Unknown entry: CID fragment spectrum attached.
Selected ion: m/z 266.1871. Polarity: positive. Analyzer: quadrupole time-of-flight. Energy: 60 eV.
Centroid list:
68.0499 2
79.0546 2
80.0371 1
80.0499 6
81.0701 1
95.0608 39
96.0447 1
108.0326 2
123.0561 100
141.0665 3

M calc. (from [M+H]+): 266.1871 - 1.0073 = 265.1798 Da
10 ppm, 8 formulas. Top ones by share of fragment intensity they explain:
C7H23N9S +0.4 ppm, 67%
C11H24FN3O3 -1.3 ppm, 67%
C14H23N3O2 +3.0 ppm, 100%
C12H28NO3P -3.2 ppm, 92%
C9H24ClN7 +6.2 ppm, 67%
Record: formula C14H23N3O2; mass accuracy +3.0 ppm; RDBE 5; chosen by fragment support.
Working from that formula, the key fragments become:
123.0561 C6H7N2O+, loss of C8H17NO
95.0608 C5H7N2+, loss of C9H17NO2
80.0499 C5H6N+, loss of C9H18N2O2
Suggested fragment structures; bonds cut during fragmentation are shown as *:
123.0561 *C(=O)c1c[nH]c(CC)n1
95.0608 *c1c[nH]c(CC)n1
The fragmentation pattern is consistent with CCc1nc(C(=O)NCC2CCOC2C(C)C)c[nH]1, formula C14H23N3O2.
